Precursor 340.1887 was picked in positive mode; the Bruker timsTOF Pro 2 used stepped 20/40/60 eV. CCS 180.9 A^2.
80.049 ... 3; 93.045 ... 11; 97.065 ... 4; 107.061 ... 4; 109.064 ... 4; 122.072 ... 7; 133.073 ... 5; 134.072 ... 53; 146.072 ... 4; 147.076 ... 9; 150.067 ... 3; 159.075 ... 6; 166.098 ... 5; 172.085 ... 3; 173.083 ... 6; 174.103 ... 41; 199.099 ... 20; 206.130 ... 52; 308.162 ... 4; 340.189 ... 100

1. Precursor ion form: [M+H]+
2. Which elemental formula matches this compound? C17H21N7O
3. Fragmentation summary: 206.130 C11H16N3O+; 199.099 C11H11N4+; 174.103 C10H12N3+; 134.072 C7H8N3+; 93.045 C5H5N2+
4. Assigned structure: N#Cc1cc(C)nc(NCC2CC(OC)CN2c2cc(C)ncn2)n1
